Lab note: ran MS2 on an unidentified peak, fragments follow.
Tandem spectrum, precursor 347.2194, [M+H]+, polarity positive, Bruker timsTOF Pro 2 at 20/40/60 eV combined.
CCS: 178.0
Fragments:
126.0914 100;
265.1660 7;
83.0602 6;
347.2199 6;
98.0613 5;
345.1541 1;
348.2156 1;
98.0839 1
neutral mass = 346.2117
fragments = 265.1660 C13H21N4O2+, 126.0914 C7H12NO+, 98.0613 C5H8NO+, 83.0602 C4H7N2+
formula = C17H26N6O2
rdbe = 8
groups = amide, tertiary amine, morpholine, imidazole, pyrazole
smiles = CCN1CCOC(CNC(=O)Cc2ccnn2C)C1c1nccn1C
